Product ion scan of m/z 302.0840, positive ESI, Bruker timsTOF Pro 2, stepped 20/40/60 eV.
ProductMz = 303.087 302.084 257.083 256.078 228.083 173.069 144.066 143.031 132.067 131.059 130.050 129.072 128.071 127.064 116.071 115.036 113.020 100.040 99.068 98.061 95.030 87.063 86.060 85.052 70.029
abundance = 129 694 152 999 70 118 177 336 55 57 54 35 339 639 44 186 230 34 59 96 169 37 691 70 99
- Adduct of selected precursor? [M+H]+
- What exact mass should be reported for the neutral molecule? 301.0762
- Assigned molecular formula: C13H13F2NO5
- Major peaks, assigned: 256.078 C12H12F2NO3+, 144.066 C6H10NO3+, 143.031 C7H5F2O+, 128.071 C6H10NO2+, 127.064 C6H9NO2+, 115.036 C6H5F2+, 113.020 C6H3F2+, 86.060 C4H8NO+
- Tentative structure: O=C(O)C1CN(C(=O)COc2ccc(F)cc2F)CCO1
